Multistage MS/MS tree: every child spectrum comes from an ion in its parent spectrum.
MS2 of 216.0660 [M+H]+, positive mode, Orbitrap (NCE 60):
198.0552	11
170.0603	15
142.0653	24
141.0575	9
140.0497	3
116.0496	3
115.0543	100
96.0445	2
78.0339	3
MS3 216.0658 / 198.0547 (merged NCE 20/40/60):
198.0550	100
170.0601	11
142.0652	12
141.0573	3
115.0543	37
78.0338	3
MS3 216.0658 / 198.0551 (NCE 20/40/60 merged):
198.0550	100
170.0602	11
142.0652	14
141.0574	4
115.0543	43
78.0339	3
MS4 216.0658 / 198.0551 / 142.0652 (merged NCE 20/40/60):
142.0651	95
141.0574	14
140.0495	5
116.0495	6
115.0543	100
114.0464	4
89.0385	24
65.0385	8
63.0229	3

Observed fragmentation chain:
C12H10NO3+, minus H2O gives C12H8NO2+, minus C2O2 gives C10H8N+
FORMULA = C12H9NO3
SMILES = c1(C(=O)O)ncccc1Oc1ccccc1
